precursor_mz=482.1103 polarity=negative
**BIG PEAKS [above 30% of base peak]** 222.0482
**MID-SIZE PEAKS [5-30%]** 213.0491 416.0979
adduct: [M+HCOO]-
formula: C22H17F2N5OS
smiles: CC(c1nc(-c2ccc(C#N)cc2)cs1)C(O)(Cn1cncn1)c1ccc(F)cc1F
name: Ravuconazole
instrument: Orbitrap ID-X
collision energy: NCE 15%
